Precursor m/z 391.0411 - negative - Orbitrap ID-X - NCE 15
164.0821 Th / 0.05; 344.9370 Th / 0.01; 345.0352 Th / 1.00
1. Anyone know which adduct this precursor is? [M+HCOO]-
2. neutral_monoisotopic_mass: 346.0429
3. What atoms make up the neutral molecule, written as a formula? C15H15BrN4O
4. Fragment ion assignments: 345.0352 C15H14BrN4O-
5. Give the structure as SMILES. O=C(NN=Cc1ccc(Br)cc1)c1n[nH]c2c1CCCC2
